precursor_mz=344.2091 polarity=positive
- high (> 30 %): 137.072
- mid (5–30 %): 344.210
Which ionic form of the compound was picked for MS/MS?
[M+H]+
Which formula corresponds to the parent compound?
C18H25N5O2
Can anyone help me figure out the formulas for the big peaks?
137.072 C7H9N2O+
Structure, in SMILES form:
CCc1nn(C)cc1C(=O)N1CCC2CCC21c1nnc(C(C)C)o1
Instrument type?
Bruker timsTOF Pro 2
CE:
20 eV
Collision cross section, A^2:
188.1
